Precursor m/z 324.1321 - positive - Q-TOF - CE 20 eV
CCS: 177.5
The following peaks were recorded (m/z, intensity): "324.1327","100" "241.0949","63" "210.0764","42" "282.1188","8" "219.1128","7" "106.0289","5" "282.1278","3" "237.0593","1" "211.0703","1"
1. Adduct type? [M+Na]+
2. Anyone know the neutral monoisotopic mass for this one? 301.1426
3. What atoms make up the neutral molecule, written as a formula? C16H19N3O3
4. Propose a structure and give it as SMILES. Cc1cc(CNc2cccc(C(=O)N3CCOCC3)c2)no1
